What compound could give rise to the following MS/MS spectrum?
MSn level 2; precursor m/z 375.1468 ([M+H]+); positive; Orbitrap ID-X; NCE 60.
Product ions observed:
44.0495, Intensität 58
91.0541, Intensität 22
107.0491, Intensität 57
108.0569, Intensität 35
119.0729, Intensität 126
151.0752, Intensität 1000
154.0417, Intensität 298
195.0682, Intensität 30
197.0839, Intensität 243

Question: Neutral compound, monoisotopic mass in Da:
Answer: 374.1397
Question: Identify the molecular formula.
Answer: C20H23ClN2O3
Question: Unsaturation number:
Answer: 10
Question: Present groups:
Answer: amide; methoxy; aniline nitrogen; benzene ring; piperazine; aryl chloride
Question: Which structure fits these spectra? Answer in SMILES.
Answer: COc1ccc(CC(=O)N2CCN(c3ccc(Cl)cc3)CC2)cc1OC
